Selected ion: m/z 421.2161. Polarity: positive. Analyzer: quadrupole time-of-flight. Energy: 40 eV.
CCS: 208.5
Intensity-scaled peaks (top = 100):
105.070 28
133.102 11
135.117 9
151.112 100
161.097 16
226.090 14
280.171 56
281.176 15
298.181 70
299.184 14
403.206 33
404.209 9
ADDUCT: [M+H]+
FORMULA: C22H32N2O4S
SMILES: CC(C)NS(=O)(=O)Cc1ccc(CNC(=O)C23CC4CC(CC(O)(C4)C2)C3)cc1
